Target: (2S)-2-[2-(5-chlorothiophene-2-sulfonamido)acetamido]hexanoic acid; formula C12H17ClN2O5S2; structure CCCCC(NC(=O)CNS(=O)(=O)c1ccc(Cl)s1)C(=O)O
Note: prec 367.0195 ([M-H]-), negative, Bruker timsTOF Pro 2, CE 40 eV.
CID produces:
116.9566; 100% = C4H2ClS-
80.9810; 11% = C4HS-
180.9189; 9% = C4H2ClO2S2-
130.0867; 5% = C6H12NO2-
159.9534; 2% = C4H2NO2S2-
195.9297; 2% = C4H3ClNO2S2-
